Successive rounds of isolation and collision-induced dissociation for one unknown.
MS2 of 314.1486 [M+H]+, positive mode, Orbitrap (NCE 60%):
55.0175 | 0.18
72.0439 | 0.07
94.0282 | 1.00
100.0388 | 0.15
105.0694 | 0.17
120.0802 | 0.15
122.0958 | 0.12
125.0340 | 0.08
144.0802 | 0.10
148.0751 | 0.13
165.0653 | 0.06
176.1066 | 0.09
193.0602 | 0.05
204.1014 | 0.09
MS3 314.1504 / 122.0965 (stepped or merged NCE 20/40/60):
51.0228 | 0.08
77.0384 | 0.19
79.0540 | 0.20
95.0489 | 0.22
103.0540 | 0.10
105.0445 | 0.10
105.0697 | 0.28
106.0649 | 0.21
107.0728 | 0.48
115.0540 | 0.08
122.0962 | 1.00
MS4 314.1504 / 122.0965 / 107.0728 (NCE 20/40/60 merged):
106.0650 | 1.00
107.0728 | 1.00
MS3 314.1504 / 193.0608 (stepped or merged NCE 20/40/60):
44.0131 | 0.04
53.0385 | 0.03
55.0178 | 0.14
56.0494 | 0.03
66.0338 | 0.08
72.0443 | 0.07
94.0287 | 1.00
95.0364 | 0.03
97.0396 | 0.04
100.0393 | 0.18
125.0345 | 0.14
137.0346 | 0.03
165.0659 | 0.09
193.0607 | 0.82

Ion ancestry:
C17H20N3O3+, minus C9H8N2O3 gives C8H12N+, minus CH3 gives C7H9N+
C17H20N3O3+, minus C8H11N gives C9H9N2O3+
{"formula": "C17H19N3O3", "smiles": "Cc1ccc(NC(=O)CCC(=O)NN=Cc2ccco2)c(C)c1"}
